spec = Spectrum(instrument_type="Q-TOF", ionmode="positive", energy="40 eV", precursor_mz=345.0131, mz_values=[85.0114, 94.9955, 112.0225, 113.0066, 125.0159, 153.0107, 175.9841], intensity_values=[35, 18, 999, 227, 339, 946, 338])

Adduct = [M+H]+
Formula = C13H13ClN2O3S2
Smiles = Cc1c(Cl)cccc1C(=O)NCc1ccc(S(N)(=O)=O)s1
